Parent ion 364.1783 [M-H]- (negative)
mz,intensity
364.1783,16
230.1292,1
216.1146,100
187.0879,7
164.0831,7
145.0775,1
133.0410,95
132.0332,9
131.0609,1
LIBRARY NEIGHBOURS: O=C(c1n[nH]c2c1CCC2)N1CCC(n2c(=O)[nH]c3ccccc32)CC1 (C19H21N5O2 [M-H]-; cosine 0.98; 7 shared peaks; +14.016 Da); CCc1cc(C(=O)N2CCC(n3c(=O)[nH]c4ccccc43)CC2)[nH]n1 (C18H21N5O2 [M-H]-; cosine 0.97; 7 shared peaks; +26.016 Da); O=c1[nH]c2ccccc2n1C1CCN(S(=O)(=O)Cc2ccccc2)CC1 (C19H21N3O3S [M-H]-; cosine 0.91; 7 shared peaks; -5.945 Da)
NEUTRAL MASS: 365.1852
CANDIDATE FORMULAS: C20H23N5O2 (+1.1 ppm), C17H24FN5O3 (-2.0 ppm), C12H28ClN9S (-5.8 ppm), C12H24FN7O5 (+9.0 ppm), C10H26F3N7O2S (+9.6 ppm); 42 CHNOPSFCl formulas within 10 ppm
FORMULA: C20H23N5O2
PRECURSOR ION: C20H22N5O2-
FRAGMENTS: 216.1146 C12H14N3O-, 164.0831 C8H10N3O-, 133.0410 C7H5N2O-
SMILES: O=C(c1[nH]nc2c1CCCC2)N1CCC(n2c(=O)[nH]c3ccccc32)CC1
NAME: 1-[1-(4,5,6,7-tetrahydro-2H-indazole-3-carbonyl)piperidin-4-yl]-2,3-dihydro-1H-1,3-benzodiazol-2-one
INSTRUMENT: Bruker timsTOF Pro 2
COLLISION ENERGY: 40 eV
CCS: 194.1
